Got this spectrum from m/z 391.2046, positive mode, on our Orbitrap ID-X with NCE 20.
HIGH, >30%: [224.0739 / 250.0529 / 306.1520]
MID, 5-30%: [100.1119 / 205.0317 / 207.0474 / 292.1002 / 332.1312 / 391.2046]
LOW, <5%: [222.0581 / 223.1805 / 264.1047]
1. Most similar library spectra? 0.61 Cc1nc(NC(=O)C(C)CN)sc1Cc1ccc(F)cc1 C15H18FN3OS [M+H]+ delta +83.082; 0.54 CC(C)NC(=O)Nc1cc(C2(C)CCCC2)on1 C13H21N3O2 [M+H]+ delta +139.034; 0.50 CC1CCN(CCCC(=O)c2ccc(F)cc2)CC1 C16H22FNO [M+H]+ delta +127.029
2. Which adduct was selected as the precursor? [M+H]+
3. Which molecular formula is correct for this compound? C21H30N2O3S
4. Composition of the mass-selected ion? C21H31N2O3S+
5. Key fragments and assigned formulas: 332.1312 C18H22NO3S+, 306.1520 C17H24NO2S+, 292.1002 C15H18NO3S+, 250.0529 C12H12NO3S+, 224.0739 C11H14NO2S+
6. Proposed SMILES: COc1ccccc1C1C(C(=O)NC(C)C)SCC(=O)N1C1CCCCC1
